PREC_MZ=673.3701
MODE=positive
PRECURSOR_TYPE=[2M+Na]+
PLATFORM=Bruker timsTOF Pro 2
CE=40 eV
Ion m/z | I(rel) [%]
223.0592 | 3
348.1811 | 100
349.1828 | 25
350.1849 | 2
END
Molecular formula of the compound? C18H23N5O
Can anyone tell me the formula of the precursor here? C36H46N10NaO2+
Deduced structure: O=C(NCc1cccc(-n2cncn2)c1)N1CCCC2CCCC21
